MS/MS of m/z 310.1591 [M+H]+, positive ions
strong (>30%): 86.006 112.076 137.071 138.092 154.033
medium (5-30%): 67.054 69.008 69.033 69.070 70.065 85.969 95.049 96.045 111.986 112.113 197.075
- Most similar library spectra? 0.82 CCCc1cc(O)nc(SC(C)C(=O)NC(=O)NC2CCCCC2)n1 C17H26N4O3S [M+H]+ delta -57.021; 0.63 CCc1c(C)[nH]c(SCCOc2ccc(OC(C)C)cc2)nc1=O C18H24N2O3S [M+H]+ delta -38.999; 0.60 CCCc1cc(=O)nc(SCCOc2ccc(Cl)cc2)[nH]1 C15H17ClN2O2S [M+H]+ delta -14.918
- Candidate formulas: C13H17F2N7 (+1.5 ppm), C15H23N3O2S (+2.3 ppm), C8H20FN9OS (+7.3 ppm); 25 CHNOPSFCl formulas within 10 ppm
- Formula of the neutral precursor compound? C15H23N3O2S
- Peak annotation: 197.075 C9H13N2OS+, 154.033 C7H8NOS+, 138.092 C8H12NO+, 137.071 C7H9N2O+, 112.076 C6H10NO+, 95.049 C6H7O+, 86.006 C3H4NS+, 69.070 C5H9+
- Write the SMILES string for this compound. CCCc1cc(O)nc(SC(C)C(=O)NC2CCCC2)n1
- MS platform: Bruker timsTOF Pro 2
- Energy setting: 60 eV
- CCS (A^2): 176.6
